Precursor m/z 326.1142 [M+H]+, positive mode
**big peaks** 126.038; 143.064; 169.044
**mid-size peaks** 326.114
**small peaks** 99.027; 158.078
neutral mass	325.1060
candidate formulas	C10H15N9O2S (-0.1 ppm), C10H20F4NO4P (+1.0 ppm), C15H17F2N3OS (+2.7 ppm), C11H17F2N3O6 (-5.0 ppm), C12H15F4N3O3 (+6.1 ppm); 56 CHNOPSFCl formulas within 10 ppm
formula	C15H17F2N3OS
smiles	CCc1cnc(CNC(=O)NCCc2cc(F)cc(F)c2)s1
name	1-[2-(3,5-difluorophenyl)ethyl]-3-[(5-ethyl-1,3-thiazol-2-yl)methyl]urea
instrument	Bruker timsTOF Pro 2
collision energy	20 eV
ccs	167.8
